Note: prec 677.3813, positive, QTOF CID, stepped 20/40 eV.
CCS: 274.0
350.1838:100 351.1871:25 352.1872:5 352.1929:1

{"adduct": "[2M+Na]+", "formula": "C19H25N3O2", "precursor_ion": "C38H50N6NaO4+"}
